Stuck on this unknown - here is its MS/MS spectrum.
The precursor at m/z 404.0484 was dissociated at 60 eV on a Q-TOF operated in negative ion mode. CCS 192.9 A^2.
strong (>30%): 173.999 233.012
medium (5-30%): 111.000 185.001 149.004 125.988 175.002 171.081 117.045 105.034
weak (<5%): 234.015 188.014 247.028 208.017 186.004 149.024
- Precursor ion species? [M-H]-
- Chemical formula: C18H16ClN3O4S
- Structure, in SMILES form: COC(=O)c1ccc(S(=O)(=O)Nc2cc(C)nn2-c2ccccc2)cc1Cl
- What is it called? methyl 2-chloro-4-[(3-methyl-1-phenyl-1H-pyrazol-5-yl)sulfamoyl]benzoate
